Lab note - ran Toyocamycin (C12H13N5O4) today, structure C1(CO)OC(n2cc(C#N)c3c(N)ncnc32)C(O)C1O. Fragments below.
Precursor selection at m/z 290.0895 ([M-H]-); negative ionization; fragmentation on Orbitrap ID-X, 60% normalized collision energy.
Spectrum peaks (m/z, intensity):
116.0249 61 C6H2N3-
131.0357 24 C6H3N4-
158.0469 100 C7H4N5-
